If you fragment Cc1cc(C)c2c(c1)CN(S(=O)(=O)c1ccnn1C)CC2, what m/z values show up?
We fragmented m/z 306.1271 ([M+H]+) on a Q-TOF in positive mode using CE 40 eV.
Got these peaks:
+++ [over 30%] at m/z 83.0609 [C4H7N2+], 133.1015 [C10H13+], 174.0337, 160.1125 [C11H14N+], 145.0889 [C10H11N+], 82.0531 [C4H6N2+].
++ [5 to 30%] at m/z 105.0703 [C8H9+], 146.0964 [C10H12N+].
CCS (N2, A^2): 170.3
